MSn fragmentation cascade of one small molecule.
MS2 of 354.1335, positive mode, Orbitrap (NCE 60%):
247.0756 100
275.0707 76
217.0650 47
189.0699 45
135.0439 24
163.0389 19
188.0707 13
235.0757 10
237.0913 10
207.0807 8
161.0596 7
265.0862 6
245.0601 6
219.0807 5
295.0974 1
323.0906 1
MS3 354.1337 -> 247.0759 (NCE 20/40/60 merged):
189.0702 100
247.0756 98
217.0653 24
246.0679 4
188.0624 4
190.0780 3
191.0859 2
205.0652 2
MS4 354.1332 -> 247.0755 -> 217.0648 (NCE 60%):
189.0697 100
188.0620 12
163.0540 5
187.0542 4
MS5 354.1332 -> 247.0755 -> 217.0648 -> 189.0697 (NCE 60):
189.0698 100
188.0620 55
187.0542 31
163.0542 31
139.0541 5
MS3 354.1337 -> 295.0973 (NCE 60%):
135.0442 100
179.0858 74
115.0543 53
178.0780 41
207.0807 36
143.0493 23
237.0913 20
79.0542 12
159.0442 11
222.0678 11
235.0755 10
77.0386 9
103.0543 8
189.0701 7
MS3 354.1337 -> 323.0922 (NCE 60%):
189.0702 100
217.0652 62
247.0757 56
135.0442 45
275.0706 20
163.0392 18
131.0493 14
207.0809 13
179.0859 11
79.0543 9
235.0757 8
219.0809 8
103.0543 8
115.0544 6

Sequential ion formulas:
C20H20NO5+ -(C3H9NO3)-> C17H11O2+ -(CH2O)-> C16H9O+ -(CO)-> C15H9+
C20H20NO5+ -(C2H5NO)-> C18H15O4+
C20H20NO5+ -(CH5N)-> C19H15O5+
1. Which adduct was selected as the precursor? [M+H]+
2. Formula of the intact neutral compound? C20H19NO5
3. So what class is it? Hexahydrobenzophenanthridine alkaloids
4. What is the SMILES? CN1Cc2c(ccc3c2OCO3)C2C(O)Cc3cc4c(cc3C21)OCO4
5. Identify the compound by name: Chelidonine
6. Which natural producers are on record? Chelidonium majus, Stylophorum diphyllum, Sarcocapnos saetabensis, Sarcocapnos enneaphylla and others
